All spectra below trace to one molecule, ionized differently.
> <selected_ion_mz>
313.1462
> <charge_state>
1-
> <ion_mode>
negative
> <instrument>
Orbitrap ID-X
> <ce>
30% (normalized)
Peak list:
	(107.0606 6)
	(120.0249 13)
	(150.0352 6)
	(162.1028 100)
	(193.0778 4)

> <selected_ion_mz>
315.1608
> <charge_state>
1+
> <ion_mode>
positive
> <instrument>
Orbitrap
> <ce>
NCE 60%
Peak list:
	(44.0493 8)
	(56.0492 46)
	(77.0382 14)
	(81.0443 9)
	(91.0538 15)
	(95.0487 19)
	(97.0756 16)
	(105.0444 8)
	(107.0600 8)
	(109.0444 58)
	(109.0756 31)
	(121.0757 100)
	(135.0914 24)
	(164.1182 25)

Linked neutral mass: 314.1535 from 313.1462 as [M-H]-; 314.1535 from 315.1608 as [M+H]+
Formula	C17H19FN4O
Fragments	from the [M+H]+ precursor, 164.1182 C9H14N3+, 121.0757 C7H9N2+, 109.0756 C6H9N2+, 109.0444 C7H6F+, 56.0492 C3H6N+
Smiles	O=C(NCc1ccc(F)cc1)N1CCn2nc(C3CC3)cc2C1
